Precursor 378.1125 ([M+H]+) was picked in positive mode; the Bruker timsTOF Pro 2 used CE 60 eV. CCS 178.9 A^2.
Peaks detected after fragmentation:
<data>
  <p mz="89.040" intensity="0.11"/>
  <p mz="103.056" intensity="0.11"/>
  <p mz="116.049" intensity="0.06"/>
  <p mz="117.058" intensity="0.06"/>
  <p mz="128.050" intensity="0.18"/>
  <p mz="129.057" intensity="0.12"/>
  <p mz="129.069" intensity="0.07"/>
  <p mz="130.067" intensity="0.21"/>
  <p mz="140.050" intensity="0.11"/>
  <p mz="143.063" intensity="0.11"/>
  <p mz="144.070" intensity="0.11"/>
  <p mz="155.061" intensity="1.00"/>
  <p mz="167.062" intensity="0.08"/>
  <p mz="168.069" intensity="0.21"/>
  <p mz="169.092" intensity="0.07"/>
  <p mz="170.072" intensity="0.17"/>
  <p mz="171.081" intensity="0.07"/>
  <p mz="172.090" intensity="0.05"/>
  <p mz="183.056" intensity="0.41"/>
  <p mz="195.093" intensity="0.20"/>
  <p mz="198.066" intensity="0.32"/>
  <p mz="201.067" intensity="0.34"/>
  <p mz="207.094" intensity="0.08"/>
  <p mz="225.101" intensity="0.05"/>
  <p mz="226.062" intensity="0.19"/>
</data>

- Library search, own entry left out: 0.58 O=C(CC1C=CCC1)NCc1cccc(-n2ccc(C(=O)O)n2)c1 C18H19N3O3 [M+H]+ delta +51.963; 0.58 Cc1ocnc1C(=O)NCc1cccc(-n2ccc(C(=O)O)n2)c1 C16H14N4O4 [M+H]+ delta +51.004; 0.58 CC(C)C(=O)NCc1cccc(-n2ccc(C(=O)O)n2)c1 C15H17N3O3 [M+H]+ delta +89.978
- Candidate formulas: C17H19N3O5S (+1.8 ppm), C11H21F2N3O7S (-4.3 ppm), C13H25ClFNO6S (-6.1 ppm), C9H22Cl2FN9S (-7.4 ppm), C11H24ClN3O7S (+7.6 ppm); 125 CHNOPSFCl formulas within 10 ppm
- Determine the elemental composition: C17H19N3O5S
- Identify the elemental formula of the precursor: C17H20N3O5S+
- Compound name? 1-(3-{[(1-methanesulfonylcyclobutyl)formamido]methyl}phenyl)-1H-pyrazole-3-carboxylic acid
- Candidate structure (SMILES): CS(=O)(=O)C1(C(=O)NCc2cccc(-n3ccc(C(=O)O)n3)c2)CCC1
